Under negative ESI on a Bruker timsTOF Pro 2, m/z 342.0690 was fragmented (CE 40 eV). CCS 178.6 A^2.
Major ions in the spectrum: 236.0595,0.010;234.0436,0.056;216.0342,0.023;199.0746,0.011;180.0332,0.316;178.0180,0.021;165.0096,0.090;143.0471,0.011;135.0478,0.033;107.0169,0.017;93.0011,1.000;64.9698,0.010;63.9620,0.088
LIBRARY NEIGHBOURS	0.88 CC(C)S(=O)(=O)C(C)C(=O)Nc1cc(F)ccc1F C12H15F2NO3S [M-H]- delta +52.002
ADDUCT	[M-H]-
CANDIDATE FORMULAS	C14H18ClN3O3S (+1.6 ppm), C12H11F6N3O2 (+2.1 ppm), C10H8F3N9O2 (+2.8 ppm), C11H17F3N3O2PS (+9.2 ppm); 95 CHNOPSFCl formulas within 10 ppm
FORMULA	C14H18ClN3O3S
SMILES	CC(C)S(=O)(=O)C(C)C(=O)Nc1nc2cc(Cl)ccc2n1C
